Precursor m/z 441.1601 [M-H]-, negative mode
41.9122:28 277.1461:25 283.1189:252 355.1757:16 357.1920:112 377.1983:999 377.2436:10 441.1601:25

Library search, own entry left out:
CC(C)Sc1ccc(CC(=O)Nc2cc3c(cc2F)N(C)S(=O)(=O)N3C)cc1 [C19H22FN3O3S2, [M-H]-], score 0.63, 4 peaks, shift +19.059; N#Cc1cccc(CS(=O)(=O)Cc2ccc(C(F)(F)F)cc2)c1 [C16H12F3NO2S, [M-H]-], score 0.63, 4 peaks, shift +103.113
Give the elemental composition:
C19H27FN4O5S
Top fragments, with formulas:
377.1983 C19H26FN4O3-; 357.1920 C19H25N4O3-; 283.1189 C15H15N4O2-
Output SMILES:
CN1c2cc(F)c(NC(=O)C3CCCN(C(=O)OC(C)(C)C)C3)cc2N(C)S1(=O)=O
Which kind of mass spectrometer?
Orbitrap ID-X
Collision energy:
20% (normalized)
